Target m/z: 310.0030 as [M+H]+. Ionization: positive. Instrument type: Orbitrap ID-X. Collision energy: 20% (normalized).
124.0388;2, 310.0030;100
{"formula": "C14H9Cl2NO3", "name": "2-(3,4-dichlorophenyl)-2-oxoethyl isonicotinate", "smiles": "c1(Cl)cc(C(=O)COC(=O)c2ccncc2)ccc1Cl"}
